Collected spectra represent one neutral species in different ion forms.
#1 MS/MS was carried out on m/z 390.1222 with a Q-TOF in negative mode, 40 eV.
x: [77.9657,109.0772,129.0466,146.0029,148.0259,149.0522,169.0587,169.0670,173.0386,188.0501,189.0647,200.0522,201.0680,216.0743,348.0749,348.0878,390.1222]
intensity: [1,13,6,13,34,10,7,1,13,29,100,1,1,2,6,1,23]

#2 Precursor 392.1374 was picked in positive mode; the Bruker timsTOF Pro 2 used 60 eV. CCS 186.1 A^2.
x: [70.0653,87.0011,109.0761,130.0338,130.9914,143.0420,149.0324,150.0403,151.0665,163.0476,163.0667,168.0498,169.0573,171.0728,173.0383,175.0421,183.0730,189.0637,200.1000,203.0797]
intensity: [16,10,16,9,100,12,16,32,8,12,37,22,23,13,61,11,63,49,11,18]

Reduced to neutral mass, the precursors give 391.1295 from 390.1222 as [M-H]-; 391.1301 from 392.1374 as [M+H]+.
Q: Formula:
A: C15H20F3N5O2S
Q: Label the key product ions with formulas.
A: from the [M-H]- precursor, 189.0647 C8H8F3N2-, 188.0501 C6H10N3O2S-, 173.0386 C6H9N2O2S-, 146.0029 C3H4N3O2S-, 109.0772 C6H9N2-
Q: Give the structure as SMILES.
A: CC(C)n1cnc(S(=O)(=O)NCC2CCc3nc(C(F)(F)F)cn3C2)c1
